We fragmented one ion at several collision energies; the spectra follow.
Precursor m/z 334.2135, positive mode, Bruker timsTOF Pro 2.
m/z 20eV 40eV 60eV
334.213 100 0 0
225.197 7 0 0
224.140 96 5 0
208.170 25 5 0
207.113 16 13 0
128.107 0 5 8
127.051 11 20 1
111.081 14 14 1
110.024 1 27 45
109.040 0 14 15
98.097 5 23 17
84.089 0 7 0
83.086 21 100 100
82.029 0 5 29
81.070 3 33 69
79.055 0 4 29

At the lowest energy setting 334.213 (C18H28N3O3+) is the base peak; at the highest, 83.086 (C6H11+) is.
{"adduct": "[M+H]+", "formula": "C18H27N3O3", "smiles": "c1conc1CC(=O)NC1CCC(CNC(=O)C2CCCC2C)C1"}
